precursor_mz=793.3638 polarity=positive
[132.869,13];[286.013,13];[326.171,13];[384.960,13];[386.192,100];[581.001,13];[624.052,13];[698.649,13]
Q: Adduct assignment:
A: [2M+Na]+
Q: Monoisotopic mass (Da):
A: 385.1865
Q: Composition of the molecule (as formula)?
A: C20H26F3NO3
Q: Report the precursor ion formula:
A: C40H52F6N2NaO6+
Q: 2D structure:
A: CC(CC(=O)N1CCCC1C1COCCC1O)c1ccccc1C(F)(F)F
Q: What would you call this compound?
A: 1-[2-(4-hydroxyoxan-3-yl)pyrrolidin-1-yl]-3-[2-(trifluoromethyl)phenyl]butan-1-one
Q: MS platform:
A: Bruker timsTOF Pro 2
Q: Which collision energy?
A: 40 eV
Q: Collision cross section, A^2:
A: 249.6
